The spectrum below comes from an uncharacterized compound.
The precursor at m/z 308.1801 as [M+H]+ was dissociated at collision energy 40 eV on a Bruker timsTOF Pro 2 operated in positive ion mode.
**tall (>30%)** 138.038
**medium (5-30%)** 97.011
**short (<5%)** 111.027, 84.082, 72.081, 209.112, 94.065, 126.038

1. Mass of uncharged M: 307.1718
2. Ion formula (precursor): C16H26N3OS+
3. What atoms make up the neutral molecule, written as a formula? C16H25N3OS
4. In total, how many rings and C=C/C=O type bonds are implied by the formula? 6
5. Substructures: amide; secondary amine; pyrrolidine; thiazole
6. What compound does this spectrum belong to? (2S)-2-[({4H,5H,6H-cyclopenta[d][1,3]thiazol-2-yl}methyl)amino]-3-methyl-1-(pyrrolidin-1-yl)butan-1-one
7. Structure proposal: C1CCN(C(=O)C(NCc2nc3c(s2)CCC3)C(C)C)C1
